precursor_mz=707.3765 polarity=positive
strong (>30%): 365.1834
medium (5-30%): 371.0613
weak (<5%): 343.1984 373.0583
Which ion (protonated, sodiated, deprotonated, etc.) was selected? [2M+Na]+. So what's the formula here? C20H26N2O3. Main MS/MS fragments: 365.1834 C20H26N2NaO3+. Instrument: Bruker timsTOF Pro 2. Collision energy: stepped 20/40/60 eV. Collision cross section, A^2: 258.0.
